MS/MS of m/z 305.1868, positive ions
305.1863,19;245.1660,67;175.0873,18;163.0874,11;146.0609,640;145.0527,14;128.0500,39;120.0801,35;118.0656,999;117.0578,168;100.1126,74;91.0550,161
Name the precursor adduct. [M+H]+. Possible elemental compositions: C17H24N2O3 (+2.7 ppm), C17H24F4 (-6.2 ppm), C10H21FN8O2 (+7.8 ppm), C14H28N2O3S (-8.4 ppm); 16 CHNOPSFCl formulas within 10 ppm. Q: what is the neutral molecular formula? C17H24N2O3. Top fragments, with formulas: 146.0609 C9H8NO+, 118.0656 C8H8N+, 117.0578 C8H7N+. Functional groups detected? ester, amide, methoxy, pyridine. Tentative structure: CCC(CC)C(NC(=O)C1CC1c1cccnc1)C(=O)OC. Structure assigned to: methyl 3-ethyl-2-{[2-(pyridin-3-yl)cyclopropyl]formamido}pentanoate. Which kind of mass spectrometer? Bruker timsTOF Pro 2. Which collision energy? 40 eV. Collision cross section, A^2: 186.1.
